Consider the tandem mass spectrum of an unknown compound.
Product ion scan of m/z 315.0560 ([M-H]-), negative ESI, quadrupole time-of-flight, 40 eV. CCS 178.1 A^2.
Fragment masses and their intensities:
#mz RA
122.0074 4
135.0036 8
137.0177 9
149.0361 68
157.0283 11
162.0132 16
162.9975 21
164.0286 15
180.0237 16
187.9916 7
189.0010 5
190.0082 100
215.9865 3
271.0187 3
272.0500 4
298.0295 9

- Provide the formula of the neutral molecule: C14H12N4O3S
- Groups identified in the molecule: amide, furan, thiazole
- Compound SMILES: c1(-c2c[nH]c(C(N)=O)c2)csc(NC(=O)c2ccoc2C)n1
